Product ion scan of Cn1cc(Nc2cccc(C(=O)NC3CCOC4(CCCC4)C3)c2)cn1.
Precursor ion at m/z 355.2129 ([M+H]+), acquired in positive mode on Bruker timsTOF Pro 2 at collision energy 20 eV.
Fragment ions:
Mz 93.071 Int 3 <C7H9+>
Mz 95.086 Int 2 <C7H11+>
Mz 121.102 Int 8 <C9H13+>
Mz 139.112 Int 12 <C9H15O+>
Mz 200.082 Int 25 <C11H10N3O+>
Mz 217.109 Int 100 <C11H13N4O+>
Mz 218.106 Int 14 <C12H14N2O2+>
Mz 243.124 Int 13 <C13H15N4O+>
Mz 255.124 Int 4 <C14H15N4O+>
Mz 273.135 Int 28 <C14H17N4O2+>
Mz 355.213 Int 25 <C20H27N4O2+>
